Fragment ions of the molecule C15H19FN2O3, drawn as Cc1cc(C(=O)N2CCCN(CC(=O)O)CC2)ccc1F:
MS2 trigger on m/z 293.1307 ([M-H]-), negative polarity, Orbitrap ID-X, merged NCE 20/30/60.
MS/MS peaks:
s [>30%]: 109.0456	249.1402	293.1301
m [5-30%]: 152.0510
w [<5%]: 41.9982
